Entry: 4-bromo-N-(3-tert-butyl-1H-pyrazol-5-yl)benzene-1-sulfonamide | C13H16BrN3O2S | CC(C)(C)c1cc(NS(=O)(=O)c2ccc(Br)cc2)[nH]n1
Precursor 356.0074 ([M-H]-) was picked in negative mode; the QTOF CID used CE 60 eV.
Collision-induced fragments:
-----
(218.9112,15) <C6H4BrO2S->
(170.9445,4)
(154.9510,37) <C6H4Br->
(138.1017,6)
(78.9197,100) <Br->
-----
